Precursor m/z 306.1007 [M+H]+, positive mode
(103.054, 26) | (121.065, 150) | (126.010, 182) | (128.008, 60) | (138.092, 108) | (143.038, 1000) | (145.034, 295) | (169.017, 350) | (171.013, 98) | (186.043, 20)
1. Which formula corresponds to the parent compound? C15H16ClN3O2
2. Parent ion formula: C15H17ClN3O2+
3. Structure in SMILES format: O=C(NCc1ccc(Cl)cn1)NC(CO)c1ccccc1
4. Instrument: Bruker timsTOF Pro 2
5. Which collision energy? 20 eV
6. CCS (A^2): 171.2
